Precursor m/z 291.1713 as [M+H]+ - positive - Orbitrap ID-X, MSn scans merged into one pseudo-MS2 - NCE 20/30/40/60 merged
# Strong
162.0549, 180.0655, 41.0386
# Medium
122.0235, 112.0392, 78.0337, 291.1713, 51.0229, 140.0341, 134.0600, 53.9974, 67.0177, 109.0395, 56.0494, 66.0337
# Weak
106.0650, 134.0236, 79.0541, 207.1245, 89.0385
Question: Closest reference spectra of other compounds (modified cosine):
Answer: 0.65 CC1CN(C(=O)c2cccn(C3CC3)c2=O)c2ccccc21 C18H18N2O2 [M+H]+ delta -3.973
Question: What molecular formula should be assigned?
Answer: C16H22N2O3
Question: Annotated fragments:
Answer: 162.0549 C9H8NO2+, 134.0600 C8H8NO+, 122.0235 C6H4NO2+, 112.0392 C5H6NO2+, 78.0337 C5H4N+, 53.9974 C2NO+, 51.0229 C4H3+, 41.0386 C3H5+
Question: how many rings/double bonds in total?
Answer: 7
Question: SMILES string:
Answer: CC1CN(C(=O)c2cccn(C3CC3)c2=O)C(C)C(C)O1
Question: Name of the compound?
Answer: 1-cyclopropyl-3-(2,3,6-trimethylmorpholine-4-carbonyl)-1,2-dihydropyridin-2-one
